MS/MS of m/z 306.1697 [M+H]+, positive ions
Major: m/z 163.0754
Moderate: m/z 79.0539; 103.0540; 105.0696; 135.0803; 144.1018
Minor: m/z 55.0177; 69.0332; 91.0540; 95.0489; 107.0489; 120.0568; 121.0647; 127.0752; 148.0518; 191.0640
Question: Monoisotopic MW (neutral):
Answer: 305.1627
Question: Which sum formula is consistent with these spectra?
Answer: C17H23NO4
Question: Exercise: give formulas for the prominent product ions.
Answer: 163.0754 C10H11O2+, 144.1018 C7H14NO2+, 135.0803 C9H11O+, 120.0568 C8H8O+, 107.0489 C7H7O+, 105.0696 C8H9+, 103.0540 C8H7+, 79.0539 C6H7+
Question: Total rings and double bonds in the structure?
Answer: 7
Question: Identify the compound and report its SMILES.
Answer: CCC1OCCC1C(=O)NC1CCOc2ccc(OC)cc21
Question: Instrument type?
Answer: Orbitrap ID-X
Question: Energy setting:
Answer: NCE 15/20/60 merged
